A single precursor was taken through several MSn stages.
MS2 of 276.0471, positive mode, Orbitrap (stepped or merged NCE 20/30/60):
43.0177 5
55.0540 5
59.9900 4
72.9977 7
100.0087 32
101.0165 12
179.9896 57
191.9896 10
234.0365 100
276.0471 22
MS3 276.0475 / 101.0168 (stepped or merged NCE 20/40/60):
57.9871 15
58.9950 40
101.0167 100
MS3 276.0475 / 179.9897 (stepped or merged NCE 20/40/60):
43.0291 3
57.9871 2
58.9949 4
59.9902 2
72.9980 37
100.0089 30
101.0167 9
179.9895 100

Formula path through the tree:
C9H14N3O3S2+, minus C6H9NO3S gives C3H5N2S+
C9H14N3O3S2+, minus C6H8O gives C3H6N3O2S2+
1. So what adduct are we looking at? [M+H]+
2. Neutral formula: C9H13N3O3S2
3. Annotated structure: CC(=O)Nc1ncc(S(=O)(=O)NCC2CC2)s1
